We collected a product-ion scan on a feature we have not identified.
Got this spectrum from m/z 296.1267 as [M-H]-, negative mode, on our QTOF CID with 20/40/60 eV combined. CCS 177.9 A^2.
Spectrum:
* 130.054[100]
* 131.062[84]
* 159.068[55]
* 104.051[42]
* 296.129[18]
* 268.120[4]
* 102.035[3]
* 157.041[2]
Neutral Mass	297.1338
Precursor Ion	C14H14N7O-
Fragments	159.068 C8H7N4-; 104.051 C7H6N-
Formula	C14H15N7O
Rdbe	11
Groups	amide; benzene ring; pyrazole
Smiles	C(C(=O)Nc1cc(C)nn1C)c1ccc(-n2cnnn2)cc1
